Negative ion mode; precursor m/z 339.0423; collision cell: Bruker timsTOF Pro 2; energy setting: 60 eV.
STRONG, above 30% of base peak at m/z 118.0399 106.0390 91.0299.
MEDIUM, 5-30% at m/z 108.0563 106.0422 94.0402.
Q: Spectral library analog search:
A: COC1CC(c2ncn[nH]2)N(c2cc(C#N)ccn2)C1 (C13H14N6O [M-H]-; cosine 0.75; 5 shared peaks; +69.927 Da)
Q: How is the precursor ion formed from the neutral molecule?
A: [M-H]-
Q: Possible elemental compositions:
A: C14H14Cl2N4O2 (+0.6 ppm), C15H11F3N2O2S (+0.7 ppm), C12H12F4N2O3S (-2.6 ppm), C12H18ClFN2O2S2 (+4.0 ppm); 128 CHNOPSFCl formulas within 10 ppm
Q: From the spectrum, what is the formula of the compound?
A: C14H14Cl2N4O2
Q: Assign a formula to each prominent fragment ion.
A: 118.0399 C6H4N3-, 94.0402 C4H4N3-, 91.0299 C5H3N2-
Q: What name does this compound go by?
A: 5-[(2S,4R)-1-(2,3-dichlorobenzoyl)-4-methoxypyrrolidin-2-yl]-1H-1,2,4-triazole
Q: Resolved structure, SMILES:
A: COC1CC(c2ncn[nH]2)N(C(=O)c2cccc(Cl)c2Cl)C1
